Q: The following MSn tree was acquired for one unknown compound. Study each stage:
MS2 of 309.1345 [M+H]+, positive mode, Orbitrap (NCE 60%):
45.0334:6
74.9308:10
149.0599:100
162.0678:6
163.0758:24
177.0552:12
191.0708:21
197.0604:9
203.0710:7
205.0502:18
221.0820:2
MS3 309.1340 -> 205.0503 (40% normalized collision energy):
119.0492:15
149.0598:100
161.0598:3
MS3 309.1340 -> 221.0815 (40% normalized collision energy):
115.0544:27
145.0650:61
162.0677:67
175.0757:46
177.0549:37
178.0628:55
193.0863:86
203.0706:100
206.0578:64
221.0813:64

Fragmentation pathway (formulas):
C16H21O6+ -(C5H12O2)-> C11H9O4+
C16H21O6+ -(C4H8O2)-> C12H13O4+
Elemental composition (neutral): C16H20O6. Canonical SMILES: O(C)c1cc(OC)cc2cc(CC(O)CC(C)O)oc(=O)c12.
